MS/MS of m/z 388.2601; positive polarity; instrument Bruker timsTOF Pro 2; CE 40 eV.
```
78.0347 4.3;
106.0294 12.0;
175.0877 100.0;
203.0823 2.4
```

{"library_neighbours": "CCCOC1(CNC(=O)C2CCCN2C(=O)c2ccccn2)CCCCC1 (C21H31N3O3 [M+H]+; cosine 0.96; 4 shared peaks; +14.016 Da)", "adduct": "[M+H]+", "candidate_formulas": "C15H33N9OS (-0.1 ppm), C22H33N3O3 (+1.6 ppm), C12H34FN9O2S (-3.1 ppm), C18H37F3NO2P (+3.7 ppm), C17H33F4N3O2 (+5.0 ppm); 31 CHNOPSFCl formulas within 10 ppm", "formula": "C22H33N3O3", "fragments": "175.0877 C10H11N2O+, 106.0294 C6H4NO+, 78.0347 C5H4N+", "smiles": "C1CC(O)(CNC(=O)C2CCCN2C(=O)c2ccccn2)CCC1C(C)(C)C"}
